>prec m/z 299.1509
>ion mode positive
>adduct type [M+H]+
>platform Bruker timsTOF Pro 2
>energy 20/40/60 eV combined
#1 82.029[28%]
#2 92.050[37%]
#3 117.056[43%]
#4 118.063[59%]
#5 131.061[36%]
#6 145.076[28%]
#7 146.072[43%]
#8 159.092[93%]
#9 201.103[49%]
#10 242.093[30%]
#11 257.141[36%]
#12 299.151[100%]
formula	C16H18N4O2
smiles	O=C1CC(NCc2ccon2)C(c2cccnc2)N1C1CC1
name	(4R,5S)-1-cyclopropyl-4-{[(1,2-oxazol-3-yl)methyl]amino}-5-(pyridin-3-yl)pyrrolidin-2-one
